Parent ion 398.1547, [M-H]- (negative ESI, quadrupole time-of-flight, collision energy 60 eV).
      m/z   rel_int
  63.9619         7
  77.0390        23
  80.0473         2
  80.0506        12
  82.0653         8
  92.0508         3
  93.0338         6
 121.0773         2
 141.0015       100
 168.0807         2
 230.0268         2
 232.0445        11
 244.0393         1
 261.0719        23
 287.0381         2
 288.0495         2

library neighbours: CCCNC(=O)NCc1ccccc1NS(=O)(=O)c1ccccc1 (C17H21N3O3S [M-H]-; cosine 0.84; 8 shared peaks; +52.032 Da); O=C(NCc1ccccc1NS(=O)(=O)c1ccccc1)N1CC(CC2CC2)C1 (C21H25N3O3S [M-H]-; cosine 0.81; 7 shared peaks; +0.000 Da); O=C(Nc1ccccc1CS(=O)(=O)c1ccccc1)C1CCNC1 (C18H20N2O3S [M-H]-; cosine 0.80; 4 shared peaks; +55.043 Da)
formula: C21H25N3O3S
smiles: O=C(NCc1ccccc1NS(=O)(=O)c1ccccc1)N1CCCC12CCC2
